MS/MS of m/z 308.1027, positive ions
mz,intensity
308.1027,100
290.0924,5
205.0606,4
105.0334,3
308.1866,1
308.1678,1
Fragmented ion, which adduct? [M+H]+. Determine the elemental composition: C17H13N3O3. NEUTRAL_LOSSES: H2O (water) to 290.0924. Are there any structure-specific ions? 105.0334 = benzoyl. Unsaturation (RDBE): 13. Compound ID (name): N-(8-Methyl-[1,3]dioxolo[4,5-g]quinazolin-6-yl)-benzamide. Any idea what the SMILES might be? Cc1nc(NC(=O)c2ccccc2)nc2cc3c(cc12)OCO3. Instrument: Orbitrap ID-X. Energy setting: NCE 20.
